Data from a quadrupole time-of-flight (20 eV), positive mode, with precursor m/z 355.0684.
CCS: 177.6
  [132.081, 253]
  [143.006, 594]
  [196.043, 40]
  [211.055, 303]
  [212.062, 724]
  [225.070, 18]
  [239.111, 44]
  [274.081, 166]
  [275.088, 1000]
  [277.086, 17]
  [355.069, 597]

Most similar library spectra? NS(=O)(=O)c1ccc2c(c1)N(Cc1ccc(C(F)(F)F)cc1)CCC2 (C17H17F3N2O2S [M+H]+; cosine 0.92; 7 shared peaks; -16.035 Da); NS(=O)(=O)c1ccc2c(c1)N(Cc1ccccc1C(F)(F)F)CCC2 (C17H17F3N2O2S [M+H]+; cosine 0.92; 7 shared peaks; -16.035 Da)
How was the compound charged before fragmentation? [M+H]+
Q: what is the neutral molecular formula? C16H16ClFN2O2S
Give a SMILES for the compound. NS(=O)(=O)c1ccc2c(c1)N(Cc1cccc(Cl)c1F)CCC2
